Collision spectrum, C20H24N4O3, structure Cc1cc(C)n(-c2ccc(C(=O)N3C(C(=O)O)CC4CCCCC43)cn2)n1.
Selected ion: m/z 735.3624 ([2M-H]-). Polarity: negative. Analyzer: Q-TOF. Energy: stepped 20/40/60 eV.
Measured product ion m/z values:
95.062: 173 "C5H7N2-"; 172.088: 62 "C10H10N3-"; 227.118: 43 "C14H15N2O-"; 323.188: 189 "C19H23N4O-"; 367.179: 1000 "C20H23N4O3-"
Collision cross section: 267.7
